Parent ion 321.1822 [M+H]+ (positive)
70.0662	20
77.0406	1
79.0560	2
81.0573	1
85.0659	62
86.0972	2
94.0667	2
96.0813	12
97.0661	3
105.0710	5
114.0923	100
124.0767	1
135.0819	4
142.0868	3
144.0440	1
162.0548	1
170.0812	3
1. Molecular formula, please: C17H24N2O4
2. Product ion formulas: 114.0923 C6H12NO+, 85.0659 C5H9O+, 70.0662 C4H8N+
3. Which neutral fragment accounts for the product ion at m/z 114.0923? C11H13NO3
4. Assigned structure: COc1ccccc1CCNC(=O)CN1CCCCC(O)C1=O
5. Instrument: Bruker timsTOF Pro 2
6. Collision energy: 60 eV
7. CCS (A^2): 175.8
